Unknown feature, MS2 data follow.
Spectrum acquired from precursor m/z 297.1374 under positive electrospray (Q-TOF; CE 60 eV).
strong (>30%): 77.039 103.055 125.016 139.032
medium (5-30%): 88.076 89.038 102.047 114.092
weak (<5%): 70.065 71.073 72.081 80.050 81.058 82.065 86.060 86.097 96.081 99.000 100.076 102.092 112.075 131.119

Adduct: [M+H]+
Neutral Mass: 296.1292
Precursor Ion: C15H22ClN2O2+
Fragments: 139.032 C8H8Cl+; 125.016 C7H6Cl+; 103.055 C8H7+
Formula: C15H21ClN2O2
Smiles: CN1CCOC(CNC(=O)CCc2cccc(Cl)c2)C1
